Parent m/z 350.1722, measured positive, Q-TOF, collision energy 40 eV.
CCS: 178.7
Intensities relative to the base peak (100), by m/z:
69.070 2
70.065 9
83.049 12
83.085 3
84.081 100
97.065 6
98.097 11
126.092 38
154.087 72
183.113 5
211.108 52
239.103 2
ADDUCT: [M+H-NH3]+
NEUTRAL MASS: 366.1903
FORMULA: C17H26N4O5
SMILES: CCC1(CC)C(=O)N(C)C(=O)N(CC(=O)N2CCCCC2C(N)=O)C1=O
